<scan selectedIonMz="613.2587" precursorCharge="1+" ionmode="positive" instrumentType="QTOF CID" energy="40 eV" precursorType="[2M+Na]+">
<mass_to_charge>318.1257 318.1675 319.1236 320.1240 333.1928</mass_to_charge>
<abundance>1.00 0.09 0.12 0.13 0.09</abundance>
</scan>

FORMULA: C14H21N3O2S
